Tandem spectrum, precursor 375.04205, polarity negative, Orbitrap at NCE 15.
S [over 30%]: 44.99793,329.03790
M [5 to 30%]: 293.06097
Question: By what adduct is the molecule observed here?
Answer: [M+HCOO]-
Question: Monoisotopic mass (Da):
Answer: 330.0441
Question: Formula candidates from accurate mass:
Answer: C13H15ClN2O4S (-0.8 ppm), C12H13ClFN4O2P (-3.1 ppm), C13H13Cl2FN4O (-3.6 ppm), C19H10ClF3 (+4.6 ppm); 53 CHNOPSFCl formulas within 5 ppm
Question: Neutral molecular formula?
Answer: C13H15ClN2O4S
Question: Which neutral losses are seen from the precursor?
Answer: CH2O2 (formic acid from the adduct) to 329.03790
Question: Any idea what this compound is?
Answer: N-[2-(5-chlorothiophen-2-yl)-2-methoxyethyl]-2-(2,5-dioxopyrrolidin-1-yl)acetamide
Question: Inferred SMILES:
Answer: COC(CNC(=O)CN1C(=O)CCC1=O)c1ccc(Cl)s1
